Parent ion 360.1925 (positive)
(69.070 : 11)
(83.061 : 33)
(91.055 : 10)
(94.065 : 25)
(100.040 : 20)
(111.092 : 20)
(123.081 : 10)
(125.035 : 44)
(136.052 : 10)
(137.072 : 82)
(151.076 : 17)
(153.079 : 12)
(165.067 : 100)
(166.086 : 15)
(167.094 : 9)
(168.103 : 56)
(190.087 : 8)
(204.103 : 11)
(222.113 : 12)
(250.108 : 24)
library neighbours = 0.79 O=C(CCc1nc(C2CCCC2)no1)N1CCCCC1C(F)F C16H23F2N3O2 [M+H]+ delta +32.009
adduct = [M+H]+
formula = C19H25N3O4
smiles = COc1cc(NC(=O)CCc2nc(C3CCCC3)no2)cc(OC)c1C
name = 3-(3-cyclopentyl-1,2,4-oxadiazol-5-yl)-N-(3,5-dimethoxy-4-methylphenyl)propanamide
instrument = Bruker timsTOF Pro 2
collision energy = 40 eV
ccs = 196.3
